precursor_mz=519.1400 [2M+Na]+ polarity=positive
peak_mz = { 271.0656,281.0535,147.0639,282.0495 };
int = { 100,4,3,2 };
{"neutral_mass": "248.0761", "formula": "C13H10F2N2O", "instrument": "Bruker timsTOF Pro 2", "collision_energy": "20 eV", "ccs": "206.3"}
